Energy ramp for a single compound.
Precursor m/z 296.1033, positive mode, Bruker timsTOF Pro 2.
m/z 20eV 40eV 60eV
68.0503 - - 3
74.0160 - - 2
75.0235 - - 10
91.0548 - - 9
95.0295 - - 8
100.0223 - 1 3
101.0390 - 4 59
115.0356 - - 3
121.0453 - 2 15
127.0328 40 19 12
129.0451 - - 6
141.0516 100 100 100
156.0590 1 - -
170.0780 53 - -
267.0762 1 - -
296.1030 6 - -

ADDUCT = [M+H]+
FRAGMENTS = 170.0780 C9H10F2N+; 141.0516 C8H7F2+; 127.0328 C5H7N2S+; 121.0453 C8H6F+; 101.0390 C8H5+
FORMULA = C14H15F2N3S
SMILES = Cc1cc(F)c(CNCc2nnc(C3CC3)s2)c(F)c1
